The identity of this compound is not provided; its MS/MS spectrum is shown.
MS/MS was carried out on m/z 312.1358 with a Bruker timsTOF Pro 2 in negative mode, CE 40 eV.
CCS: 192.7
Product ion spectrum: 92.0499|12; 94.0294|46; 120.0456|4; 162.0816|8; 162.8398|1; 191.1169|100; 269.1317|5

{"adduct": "[M-H]-", "formula": "C17H19N3O3", "smiles": "CCN(CC)C(=O)c1ccc(NC(=O)c2ccc(=O)[nH]c2)cc1"}
